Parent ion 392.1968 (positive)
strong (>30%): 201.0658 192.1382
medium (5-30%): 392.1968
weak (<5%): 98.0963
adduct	[M+H]+
formula	C23H25N3O3
fragments	201.0658 C11H9N2O2+, 192.1382 C12H18NO+
smiles	c1(OCC2CCN(C(=O)CCc3nc4ccccc4c(=O)[nH]3)CC2)ccccc1
name	2-{3-oxo-3-[4-(phenoxymethyl)piperidin-1-yl]propyl}-3,4-dihydroquinazolin-4-one
instrument	Orbitrap ID-X
collision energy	NCE 20
